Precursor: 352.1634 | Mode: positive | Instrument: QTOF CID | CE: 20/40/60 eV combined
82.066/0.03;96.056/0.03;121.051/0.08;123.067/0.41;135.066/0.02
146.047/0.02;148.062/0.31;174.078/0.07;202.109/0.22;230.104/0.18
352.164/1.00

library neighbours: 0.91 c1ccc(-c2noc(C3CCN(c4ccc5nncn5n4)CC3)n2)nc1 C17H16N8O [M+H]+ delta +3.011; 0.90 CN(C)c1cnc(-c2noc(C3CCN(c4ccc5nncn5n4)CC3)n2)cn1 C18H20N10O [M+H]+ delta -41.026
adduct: [M+H]+
formula: C16H17N9O
fragments: 202.109 C10H12N5+, 148.062 C6H6N5+, 123.067 C5H7N4+
name: 4-[3-(1-methyl-1H-pyrazol-3-yl)-1,2,4-oxadiazol-5-yl]-1-{[1,2,4]triazolo[4,3-b]pyridazin-6-yl}piperidine
smiles: Cn1ccc(-c2noc(C3CCN(c4ccc5nncn5n4)CC3)n2)n1
